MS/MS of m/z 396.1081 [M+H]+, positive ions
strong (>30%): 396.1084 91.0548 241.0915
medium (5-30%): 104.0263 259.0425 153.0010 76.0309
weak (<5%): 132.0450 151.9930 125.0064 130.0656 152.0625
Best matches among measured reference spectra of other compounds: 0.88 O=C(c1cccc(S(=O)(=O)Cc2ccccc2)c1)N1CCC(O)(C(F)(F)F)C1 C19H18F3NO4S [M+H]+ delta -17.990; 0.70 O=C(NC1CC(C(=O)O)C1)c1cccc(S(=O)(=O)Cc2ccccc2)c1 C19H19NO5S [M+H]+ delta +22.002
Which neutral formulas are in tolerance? C13H25Cl2F2N3O2S (-1.1 ppm), C19H19F2NO4S (+1.4 ppm), C12H19ClF5N5S (+9.7 ppm); 162 CHNOPSFCl formulas within 10 ppm
Elemental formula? C19H19F2NO4S
Structure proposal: O=C(c1cccc(S(=O)(=O)Cc2ccccc2)c1)N1CC(OCC(F)F)C1
Instrument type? Bruker timsTOF Pro 2
Energy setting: stepped 20/40/60 eV
CCS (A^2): 189.2
